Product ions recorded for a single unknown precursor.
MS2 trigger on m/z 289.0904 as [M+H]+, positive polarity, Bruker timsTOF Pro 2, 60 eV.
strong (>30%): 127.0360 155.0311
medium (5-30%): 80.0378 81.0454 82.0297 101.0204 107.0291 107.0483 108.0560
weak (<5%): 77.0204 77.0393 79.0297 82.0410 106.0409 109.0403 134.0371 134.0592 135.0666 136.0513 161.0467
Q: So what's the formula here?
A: C14H10F2N4O
Q: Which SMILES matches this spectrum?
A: Cc1cc(C(=O)Nc2ccc3nncn3c2)c(F)cc1F
